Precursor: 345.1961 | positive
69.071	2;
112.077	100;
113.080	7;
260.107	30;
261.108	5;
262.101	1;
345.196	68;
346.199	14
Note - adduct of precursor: [M+H]+. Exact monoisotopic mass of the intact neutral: 344.1882. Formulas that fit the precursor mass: C23H24N2O (-0.1 ppm), C15H28N4O3S (+1.8 ppm), C16H21FN8 (+4.4 ppm); 39 CHNOPSFCl formulas within 10 ppm. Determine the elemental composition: C15H28N4O3S. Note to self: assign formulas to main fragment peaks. 260.107 C10H18N3O3S+; 112.077 C6H10NO+. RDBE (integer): 4. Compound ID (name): 1-(piperidine-1-carbonyl)-4-(piperidine-1-sulfonyl)piperazine. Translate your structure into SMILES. O=C(N1CCCCC1)N1CCN(S(=O)(=O)N2CCCCC2)CC1. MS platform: Bruker timsTOF Pro 2. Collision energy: 20 eV. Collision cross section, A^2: 177.0.
